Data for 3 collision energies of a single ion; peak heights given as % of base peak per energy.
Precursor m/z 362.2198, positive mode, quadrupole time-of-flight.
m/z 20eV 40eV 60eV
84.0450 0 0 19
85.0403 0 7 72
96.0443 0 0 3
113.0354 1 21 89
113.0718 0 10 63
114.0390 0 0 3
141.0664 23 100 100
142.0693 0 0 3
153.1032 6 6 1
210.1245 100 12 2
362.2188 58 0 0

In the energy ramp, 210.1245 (C10H16N3O2+) starts as the base peak and 141.0664 (C6H9N2O2+) ends as it.
adduct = [M+H]+
fragments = 210.1245 C10H16N3O2+; 141.0664 C6H9N2O2+; 113.0718 C5H9N2O+; 113.0354 C4H5N2O2+; 85.0403 C3H5N2O+; 84.0450 C4H6NO+
formula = C18H27N5O3
smiles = CN(C)Cc1cc(OC2CCN(CCCN3C(=O)CNC3=O)C2)ccn1
